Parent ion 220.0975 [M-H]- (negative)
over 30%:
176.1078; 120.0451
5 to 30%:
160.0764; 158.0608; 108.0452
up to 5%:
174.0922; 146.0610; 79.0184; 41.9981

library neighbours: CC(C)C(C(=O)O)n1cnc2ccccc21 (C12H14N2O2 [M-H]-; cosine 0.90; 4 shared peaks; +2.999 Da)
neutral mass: 221.1052
candidate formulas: C10H17F2NS (-0.9 ppm), C12H15NO3 (-1.9 ppm), C7H16ClN5O (+2.0 ppm), C6H16N5O2P (+2.8 ppm)
formula: C12H15NO3
fragments: 176.1078 C11H14NO-; 174.0922 C11H12NO-; 160.0764 C10H10NO-; 158.0608 C10H8NO-; 120.0451 C7H6NO-; 108.0452 C6H6NO-; 41.9981 CNO-
neutral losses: CO2 (carbon dioxide) to 176.1078; CH2O2 (formic acid (or H2O + CO)) to 174.0922
smiles: CC1(C)CCc2[nH]c(=O)c(C(=O)O)cc2C1
instrument: Orbitrap ID-X
collision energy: NCE 60%
